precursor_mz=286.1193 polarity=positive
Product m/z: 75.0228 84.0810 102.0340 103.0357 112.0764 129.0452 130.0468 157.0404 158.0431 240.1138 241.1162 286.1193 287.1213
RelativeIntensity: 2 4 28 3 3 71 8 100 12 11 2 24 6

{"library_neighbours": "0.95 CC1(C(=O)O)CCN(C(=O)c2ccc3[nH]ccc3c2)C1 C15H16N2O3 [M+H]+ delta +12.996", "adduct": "[M+H]+", "neutral_mass": "285.1113", "formula": "C15H15N3O3", "fragments": "240.1138 C14H14N3O+, 157.0404 C9H5N2O+, 129.0452 C8H5N2+, 112.0764 C6H10NO+, 84.0810 C5H10N+", "smiles": "CC1(C(=O)O)CCN(C(=O)c2ccc3nccnc3c2)C1", "instrument": "Bruker timsTOF Pro 2", "collision_energy": "stepped 20/40/60 eV", "ccs": "165.7"}
